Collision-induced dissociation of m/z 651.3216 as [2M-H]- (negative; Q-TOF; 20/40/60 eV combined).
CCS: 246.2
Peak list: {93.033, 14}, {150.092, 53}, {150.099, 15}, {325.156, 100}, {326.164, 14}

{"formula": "C19H22N2O3", "groups": "phenol, urea, benzene ring", "smiles": "Cc1ccc2c(c1)C(NC(=O)N(C)C(C)c1cccc(O)c1)CO2"}
